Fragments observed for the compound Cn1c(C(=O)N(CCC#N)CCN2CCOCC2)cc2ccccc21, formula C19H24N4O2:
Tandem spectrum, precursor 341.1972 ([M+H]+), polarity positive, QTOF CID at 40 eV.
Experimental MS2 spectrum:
HIGH (above 30% of base peak): [158.061 [C10H8NO+] 254.129 [C15H16N3O+]]
MID (5-30%): [89.039 130.066 [C9H8N+] 201.102 [C12H13N2O+] 213.102 [C13H13N2O+]]
LOW (below 5%): [144.081 183.092 [C12H11N2+] 199.087 [C12H11N2O+] 200.094 [C12H12N2O+]]
Ion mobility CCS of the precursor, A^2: 181.2
